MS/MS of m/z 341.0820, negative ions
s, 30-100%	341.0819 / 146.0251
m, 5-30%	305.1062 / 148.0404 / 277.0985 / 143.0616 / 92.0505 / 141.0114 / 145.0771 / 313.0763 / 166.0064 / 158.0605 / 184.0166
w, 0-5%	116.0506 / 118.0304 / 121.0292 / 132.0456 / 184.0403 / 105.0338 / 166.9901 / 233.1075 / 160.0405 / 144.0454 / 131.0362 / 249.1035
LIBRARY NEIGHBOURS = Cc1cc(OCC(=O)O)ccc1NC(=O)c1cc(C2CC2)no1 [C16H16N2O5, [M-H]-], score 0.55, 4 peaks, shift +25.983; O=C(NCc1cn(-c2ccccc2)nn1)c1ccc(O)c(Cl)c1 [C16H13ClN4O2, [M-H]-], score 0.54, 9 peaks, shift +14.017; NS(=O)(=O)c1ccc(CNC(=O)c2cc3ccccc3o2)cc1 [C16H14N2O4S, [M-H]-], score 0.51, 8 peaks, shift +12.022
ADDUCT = [M-H]-
FORMULA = C17H15ClN4O2
FRAGMENTS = 305.1062 C17H13N4O2-; 184.0166 C8H7ClNO2-; 166.0064 C8H5ClNO-; 148.0404 C8H6NO2-; 146.0251 C8H4NO2-; 143.0616 C9H7N2-; 141.0114 C7H6ClO-; 116.0506 C8H6N-
NEUTRAL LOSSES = ClH (hydrogen chloride) to 305.1062
SMILES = O=C(Cc1ccc(O)cc1Cl)NCc1cn(-c2ccccc2)nn1
INSTRUMENT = Bruker timsTOF Pro 2
COLLISION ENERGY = stepped 20/40/60 eV
CCS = 173.2
